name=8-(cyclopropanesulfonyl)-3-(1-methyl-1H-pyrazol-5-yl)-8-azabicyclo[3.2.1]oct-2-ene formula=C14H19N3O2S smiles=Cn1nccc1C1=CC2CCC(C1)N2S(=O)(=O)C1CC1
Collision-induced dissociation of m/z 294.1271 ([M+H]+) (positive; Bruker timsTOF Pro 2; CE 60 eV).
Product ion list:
Abundant (30-100%) at m/z 131.0637 147.0921 160.0874 174.1030.
Less abundant (5-30%) at m/z 81.0452 132.0706 133.0764 161.1077.
